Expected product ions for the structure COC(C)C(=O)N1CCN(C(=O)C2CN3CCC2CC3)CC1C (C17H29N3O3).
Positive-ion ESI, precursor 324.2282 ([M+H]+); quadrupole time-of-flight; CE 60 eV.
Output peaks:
peak_mz:80.050 | intensity:19
peak_mz:81.071 | intensity:17
peak_mz:82.066 | intensity:100
peak_mz:84.082 | intensity:24
peak_mz:98.084 | intensity:21
peak_mz:110.097 | intensity:62
peak_mz:113.108 | intensity:43
peak_mz:138.092 | intensity:32
peak_mz:167.118 | intensity:27
peak_mz:195.150 | intensity:20
peak_mz:199.144 | intensity:19
peak_mz:222.161 | intensity:18
CCS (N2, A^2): 179.9
